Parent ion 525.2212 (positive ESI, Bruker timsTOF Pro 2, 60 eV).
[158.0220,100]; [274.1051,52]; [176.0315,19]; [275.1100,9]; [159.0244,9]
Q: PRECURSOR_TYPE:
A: [2M+Na]+
Q: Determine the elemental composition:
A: C13H17NO4
Q: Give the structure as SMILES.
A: Cc1ccc(C(=O)OCCC2CCCO2)c(=O)[nH]1
